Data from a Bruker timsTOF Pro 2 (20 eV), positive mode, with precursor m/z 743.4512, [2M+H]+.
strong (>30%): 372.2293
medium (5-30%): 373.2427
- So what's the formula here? C21H29N3O3
- Looking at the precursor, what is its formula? C42H59N6O6+
- Assign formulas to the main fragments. 372.2293 C21H30N3O3+
